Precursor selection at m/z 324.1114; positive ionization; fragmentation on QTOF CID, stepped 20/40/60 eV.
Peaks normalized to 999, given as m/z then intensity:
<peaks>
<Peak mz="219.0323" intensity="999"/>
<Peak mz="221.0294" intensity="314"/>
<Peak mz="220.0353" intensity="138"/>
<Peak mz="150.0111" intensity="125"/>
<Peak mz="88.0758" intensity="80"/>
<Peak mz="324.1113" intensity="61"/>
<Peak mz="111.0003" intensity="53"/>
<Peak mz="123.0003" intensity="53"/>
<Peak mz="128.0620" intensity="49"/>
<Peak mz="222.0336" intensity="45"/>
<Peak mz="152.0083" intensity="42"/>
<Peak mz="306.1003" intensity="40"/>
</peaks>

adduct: [M+H]+
formula: C15H18ClN3O3
rdbe: 8
smiles: Cc1nn(-c2ccc(Cl)cc2)cc1C(=O)NC(C)(CO)CO
